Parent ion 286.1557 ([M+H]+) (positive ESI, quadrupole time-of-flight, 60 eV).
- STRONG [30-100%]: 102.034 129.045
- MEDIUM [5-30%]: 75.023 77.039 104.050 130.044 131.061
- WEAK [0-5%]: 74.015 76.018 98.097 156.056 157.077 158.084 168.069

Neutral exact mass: 285.1477. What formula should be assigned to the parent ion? C16H20N3O2+. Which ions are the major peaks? 131.061 C8H7N2+; 129.045 C8H5N2+; 104.050 C7H6N+; 102.034 C7H4N+; 77.039 C6H5+. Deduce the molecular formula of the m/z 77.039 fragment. C6H5+. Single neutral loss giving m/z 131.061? C8H13NO2. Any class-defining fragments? 77.039 = phenyl. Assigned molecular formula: C16H19N3O2. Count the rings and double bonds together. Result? 9. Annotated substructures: amide; benzene ring; morpholine. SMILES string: CC1COC(C)(C)CN1C(=O)c1cnc2ccccc2n1.
